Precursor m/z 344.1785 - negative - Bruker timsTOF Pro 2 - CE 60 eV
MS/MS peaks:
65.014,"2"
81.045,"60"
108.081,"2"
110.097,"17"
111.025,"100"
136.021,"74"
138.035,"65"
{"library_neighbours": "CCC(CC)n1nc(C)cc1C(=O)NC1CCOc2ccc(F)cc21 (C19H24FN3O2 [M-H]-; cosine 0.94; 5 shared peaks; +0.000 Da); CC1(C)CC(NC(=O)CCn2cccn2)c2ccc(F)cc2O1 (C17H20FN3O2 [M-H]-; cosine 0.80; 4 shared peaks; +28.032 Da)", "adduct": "[M-H]-", "formula": "C19H24FN3O2", "precursor_ion": "C19H23FN3O2-", "smiles": "CCC(CC)n1nc(C)cc1C(=O)NC1CCOc2c(F)cccc21", "name": "N-(8-fluoro-3,4-dihydro-2H-1-benzopyran-4-yl)-3-methyl-1-(pentan-3-yl)-1H-pyrazole-5-carboxamide"}
